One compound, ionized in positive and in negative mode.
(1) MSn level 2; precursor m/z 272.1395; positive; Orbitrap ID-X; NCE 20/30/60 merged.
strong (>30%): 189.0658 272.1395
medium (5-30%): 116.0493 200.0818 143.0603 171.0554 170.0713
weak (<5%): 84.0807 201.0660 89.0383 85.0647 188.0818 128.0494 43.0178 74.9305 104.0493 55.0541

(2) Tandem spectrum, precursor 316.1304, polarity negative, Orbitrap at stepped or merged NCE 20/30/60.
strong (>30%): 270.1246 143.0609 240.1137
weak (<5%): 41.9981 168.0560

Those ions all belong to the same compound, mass 271.1322 from 272.1395 as [M+H]+; 271.1322 from 316.1304 as [M+HCOO]-.
1. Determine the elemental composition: C15H17N3O2
2. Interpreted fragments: from the [M+HCOO]- precursor, 270.1246 C15H16N3O2-; 240.1137 C14H14N3O-; 143.0609 C9H7N2-
3. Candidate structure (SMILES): CC1(CNC(=O)c2cnc(-c3ccccc3)[nH]2)COC1
